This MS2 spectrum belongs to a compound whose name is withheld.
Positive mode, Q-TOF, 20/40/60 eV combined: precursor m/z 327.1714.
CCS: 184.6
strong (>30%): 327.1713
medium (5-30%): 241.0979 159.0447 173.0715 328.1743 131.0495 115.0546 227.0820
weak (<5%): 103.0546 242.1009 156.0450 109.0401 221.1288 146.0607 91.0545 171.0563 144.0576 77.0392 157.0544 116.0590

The [M+H]+ assignment implies a neutral mass of 327.1714 - 1.0073 = 326.1641 Da.
Formula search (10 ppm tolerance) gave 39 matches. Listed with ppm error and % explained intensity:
C19H22N2O3 +3.3 ppm, 84%
C13H23N6O2P +6.5 ppm, 76%
C12H19FN8O2 +8.0 ppm, 81%
Looks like C19H22N2O3 is the answer: fragments fit, +3.3 ppm, RDBE 10.
Consistent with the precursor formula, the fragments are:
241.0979 C14H13N2O2+, loss of C5H10O
227.0820 C13H11N2O2+, loss of C6H12O
173.0715 C10H9N2O+, loss of C9H14O2
131.0495 C9H7O+, loss of C10H16N2O2
115.0546 C9H7+, loss of C10H16N2O3
Substructure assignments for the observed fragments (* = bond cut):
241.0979 *CCC(*)c1nnc(C2=Cc3ccccc3OC2)o1
227.0820 *CC(*)c1nnc(C2=Cc3ccccc3OC2)o1
131.0495 *C1=Cc2ccccc2OC1
Identified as 2-[(2S,3S)-2-tert-butyloxolan-3-yl]-5-(2H-chromen-3-yl)-1,3,4-oxadiazole (C19H22N2O3); SMILES: CC(C)(C)C1OCCC1c1nnc(C2=Cc3ccccc3OC2)o1
